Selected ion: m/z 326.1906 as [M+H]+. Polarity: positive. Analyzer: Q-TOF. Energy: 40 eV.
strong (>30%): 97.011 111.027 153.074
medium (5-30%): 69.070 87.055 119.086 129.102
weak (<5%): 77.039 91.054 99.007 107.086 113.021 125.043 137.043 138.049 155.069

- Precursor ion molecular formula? C16H28N3O2S+
- Which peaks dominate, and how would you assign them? 155.069 C6H9N3O2+, 153.074 C9H13S+, 129.102 C6H13N2O+, 97.011 C5H5S+, 87.055 C3H7N2O+, 69.070 C5H9+
- What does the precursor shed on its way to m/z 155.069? C10H19S
- Assigned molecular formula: C16H27N3O2S
- Sum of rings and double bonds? 5
- Give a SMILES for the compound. CC(C)N(CC(N)=O)CC(=O)NC(c1cccs1)C(C)(C)C
